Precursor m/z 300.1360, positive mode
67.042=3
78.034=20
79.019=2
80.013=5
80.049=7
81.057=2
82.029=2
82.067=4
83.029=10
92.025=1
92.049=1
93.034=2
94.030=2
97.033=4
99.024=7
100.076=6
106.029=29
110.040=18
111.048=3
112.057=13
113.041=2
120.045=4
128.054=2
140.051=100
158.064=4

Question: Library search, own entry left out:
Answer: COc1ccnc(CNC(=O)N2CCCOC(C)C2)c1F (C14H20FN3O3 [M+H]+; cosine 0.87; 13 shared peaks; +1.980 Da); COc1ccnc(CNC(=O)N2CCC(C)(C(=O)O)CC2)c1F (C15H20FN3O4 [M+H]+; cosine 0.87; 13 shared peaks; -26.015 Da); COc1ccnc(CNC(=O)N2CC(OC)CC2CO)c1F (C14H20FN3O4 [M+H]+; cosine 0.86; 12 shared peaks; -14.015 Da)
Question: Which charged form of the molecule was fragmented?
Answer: [M+H]+
Question: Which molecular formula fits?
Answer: C13H18FN3O4
Question: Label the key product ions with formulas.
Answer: 140.051 C7H7FNO+, 112.057 C6H7FN+, 110.040 C6H5FN+, 100.076 C5H10NO+, 82.067 C5H8N+, 80.049 C5H6N+, 80.013 C4H2NO+, 78.034 C5H4N+
Question: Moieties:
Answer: alcohol; methoxy; urea; pyridine; pyrrolidine; aryl fluoride
Question: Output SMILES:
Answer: COc1ccnc(CNC(=O)N2CC(O)CC2CO)c1F
Question: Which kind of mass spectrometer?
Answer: Bruker timsTOF Pro 2
Question: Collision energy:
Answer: 60 eV
Question: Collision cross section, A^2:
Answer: 167.0
